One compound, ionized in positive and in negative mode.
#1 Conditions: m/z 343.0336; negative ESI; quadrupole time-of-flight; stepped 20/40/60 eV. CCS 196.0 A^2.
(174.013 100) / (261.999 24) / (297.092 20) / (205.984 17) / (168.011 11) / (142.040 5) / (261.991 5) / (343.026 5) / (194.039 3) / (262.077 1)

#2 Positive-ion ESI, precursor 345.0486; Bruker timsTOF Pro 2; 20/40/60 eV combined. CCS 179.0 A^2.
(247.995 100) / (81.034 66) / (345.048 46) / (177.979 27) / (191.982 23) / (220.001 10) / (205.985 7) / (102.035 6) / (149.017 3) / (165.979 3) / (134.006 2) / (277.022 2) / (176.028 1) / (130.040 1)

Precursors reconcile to 344.0409 from 343.0336 as [M-H]-; 344.0413 from 345.0486 as [M+H]+.
Which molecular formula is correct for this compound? C15H12N4O2S2. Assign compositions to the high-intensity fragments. from the [M-H]- precursor, 205.984 C8H4N3S2-; 174.013 C8H4N3S-; 168.011 C7H6NO2S-. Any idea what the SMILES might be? O=C(CSc1nnc2sc3ccccc3n12)NCc1ccco1.
